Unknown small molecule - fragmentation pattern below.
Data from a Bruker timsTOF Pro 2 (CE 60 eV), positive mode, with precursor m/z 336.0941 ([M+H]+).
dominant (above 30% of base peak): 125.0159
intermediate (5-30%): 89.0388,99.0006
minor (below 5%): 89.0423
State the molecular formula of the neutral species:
C16H18ClN3OS
Elucidated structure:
O=C(NC1CCSCC1)c1cnn(Cc2ccccc2Cl)c1
